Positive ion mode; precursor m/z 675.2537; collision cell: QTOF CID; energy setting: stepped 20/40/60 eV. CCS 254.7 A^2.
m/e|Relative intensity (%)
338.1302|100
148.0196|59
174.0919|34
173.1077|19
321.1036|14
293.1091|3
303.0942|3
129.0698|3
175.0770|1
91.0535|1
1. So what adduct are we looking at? [2M+H]+
2. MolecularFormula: C19H16FN3O2
3. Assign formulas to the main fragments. 338.1302 C19H17FN3O2+; 321.1036 C19H14FN2O2+; 173.1077 C11H13N2+; 148.0196 C8H3FNO+
4. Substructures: amide; lactam; nitrile; benzene ring; aryl fluoride
5. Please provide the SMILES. N#Cc1cc(C(=O)NC2CCC(=O)NC2c2ccccc2)ccc1F
